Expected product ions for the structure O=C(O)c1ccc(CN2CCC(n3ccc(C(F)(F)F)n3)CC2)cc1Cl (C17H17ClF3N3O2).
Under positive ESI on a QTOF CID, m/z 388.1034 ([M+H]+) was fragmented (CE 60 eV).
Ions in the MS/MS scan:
[141.0104,100] [C7H6ClO+] [169.0054,46] [C8H6ClO2+] [77.0391,7] [C6H5+] [105.0338,4] [C7H5O+] [125.0157,2]
CCS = 184.3
